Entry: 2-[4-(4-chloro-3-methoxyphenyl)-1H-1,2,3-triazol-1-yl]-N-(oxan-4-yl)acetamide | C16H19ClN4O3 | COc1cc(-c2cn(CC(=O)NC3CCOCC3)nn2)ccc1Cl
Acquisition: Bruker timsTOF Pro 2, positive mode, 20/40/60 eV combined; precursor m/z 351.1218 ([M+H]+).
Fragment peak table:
mz_array = { 83.049, 86.060, 114.055, 155.026, 194.037, 239.058, 323.116, 351.123 };
intensity_array = { 30, 55, 81, 31, 43, 30, 22, 100 };
Collision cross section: 193.8
